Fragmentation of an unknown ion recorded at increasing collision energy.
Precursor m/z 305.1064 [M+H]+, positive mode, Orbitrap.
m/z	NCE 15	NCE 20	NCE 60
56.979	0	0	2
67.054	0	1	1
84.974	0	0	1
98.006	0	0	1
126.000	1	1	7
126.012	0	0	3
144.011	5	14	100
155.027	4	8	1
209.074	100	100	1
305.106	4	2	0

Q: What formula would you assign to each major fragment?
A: 209.074 C10H13N2OS+
Q: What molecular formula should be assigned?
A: C14H16N4O2S
Q: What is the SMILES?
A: C1CC(Oc2cnccn2)CN(C(=O)c2csc(C)n2)C1
